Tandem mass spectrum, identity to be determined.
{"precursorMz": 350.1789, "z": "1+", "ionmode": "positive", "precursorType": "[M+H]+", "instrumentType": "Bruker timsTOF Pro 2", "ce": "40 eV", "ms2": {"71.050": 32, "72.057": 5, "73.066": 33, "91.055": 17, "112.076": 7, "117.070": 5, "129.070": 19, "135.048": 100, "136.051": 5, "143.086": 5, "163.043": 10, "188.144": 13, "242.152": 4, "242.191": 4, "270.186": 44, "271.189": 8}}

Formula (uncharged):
C19H27NO3S
Which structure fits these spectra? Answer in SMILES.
c1(C2CN(C(=O)C(C)(C)CS(C)(=O)=O)CC23CCC3)ccccc1
Best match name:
3-methanesulfonyl-2,2-dimethyl-1-{8-phenyl-6-azaspiro[3.4]octan-6-yl}propan-1-one
